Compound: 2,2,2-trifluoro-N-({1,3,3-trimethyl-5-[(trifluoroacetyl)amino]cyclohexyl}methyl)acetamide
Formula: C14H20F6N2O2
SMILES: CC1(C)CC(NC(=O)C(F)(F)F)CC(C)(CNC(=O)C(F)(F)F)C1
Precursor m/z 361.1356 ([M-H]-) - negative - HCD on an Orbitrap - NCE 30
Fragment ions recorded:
m/z,int,ion
41.9979,42,CNO-
68.9950,87,
291.1314,100,C13H18F3N2O2-
361.1346,11,C14H19F6N2O2-
